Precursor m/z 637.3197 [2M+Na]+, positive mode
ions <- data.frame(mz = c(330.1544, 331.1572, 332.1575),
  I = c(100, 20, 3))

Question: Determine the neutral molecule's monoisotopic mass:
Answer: 307.1644
Question: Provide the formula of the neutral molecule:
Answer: C14H21N5O3
Question: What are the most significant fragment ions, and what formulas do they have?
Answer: 330.1544 C14H21N5NaO3+
Question: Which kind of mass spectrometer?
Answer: Bruker timsTOF Pro 2
Question: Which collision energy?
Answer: 20/40/60 eV combined
Question: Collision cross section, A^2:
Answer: 247.4
